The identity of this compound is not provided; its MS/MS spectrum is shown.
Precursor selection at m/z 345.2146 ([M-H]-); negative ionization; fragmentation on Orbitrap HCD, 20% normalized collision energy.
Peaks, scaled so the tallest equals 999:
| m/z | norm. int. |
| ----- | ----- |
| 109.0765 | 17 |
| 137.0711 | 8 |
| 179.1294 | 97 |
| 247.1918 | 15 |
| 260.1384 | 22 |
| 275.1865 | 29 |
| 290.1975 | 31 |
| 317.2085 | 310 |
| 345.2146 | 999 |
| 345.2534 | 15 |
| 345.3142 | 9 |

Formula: C16H26N8O
Smiles: CCC(C)C(C(=O)Nc1n[nH]c(CCC2CCCC2)n1)n1cnnn1
